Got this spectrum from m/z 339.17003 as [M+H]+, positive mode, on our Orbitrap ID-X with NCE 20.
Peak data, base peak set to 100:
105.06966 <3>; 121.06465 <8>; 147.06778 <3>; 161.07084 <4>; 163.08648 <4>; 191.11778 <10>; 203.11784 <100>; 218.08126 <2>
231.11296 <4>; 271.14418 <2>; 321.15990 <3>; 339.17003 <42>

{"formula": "C20H22N2O3", "smiles": "Cc1ccc(NC(=O)COc2ccccc2C)cc1NC(=O)C1CC1"}
